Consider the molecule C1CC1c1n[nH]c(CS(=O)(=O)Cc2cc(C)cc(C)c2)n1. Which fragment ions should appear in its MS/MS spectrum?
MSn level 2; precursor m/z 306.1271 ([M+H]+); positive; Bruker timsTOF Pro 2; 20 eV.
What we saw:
[119.0860 1000] [C9H11+];[122.0717 49] [C6H8N3+];[241.1584 72];[242.1658 651];[306.1273 149] [C15H20N3O2S+]
CCS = 169.6
